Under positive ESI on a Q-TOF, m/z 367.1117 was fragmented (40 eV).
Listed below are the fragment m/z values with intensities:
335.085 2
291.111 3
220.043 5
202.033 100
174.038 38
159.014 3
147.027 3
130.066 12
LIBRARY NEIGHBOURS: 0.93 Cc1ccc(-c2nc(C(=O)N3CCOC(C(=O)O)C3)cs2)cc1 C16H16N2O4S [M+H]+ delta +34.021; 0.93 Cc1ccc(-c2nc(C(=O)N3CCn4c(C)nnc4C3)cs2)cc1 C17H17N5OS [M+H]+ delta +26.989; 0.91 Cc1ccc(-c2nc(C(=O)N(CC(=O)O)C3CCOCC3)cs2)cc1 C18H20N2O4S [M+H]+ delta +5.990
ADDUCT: [M+H]+
FORMULA: C20H18N2O3S
SMILES: COC(=O)c1ccccc1N(C)C(=O)c1csc(-c2ccc(C)cc2)n1
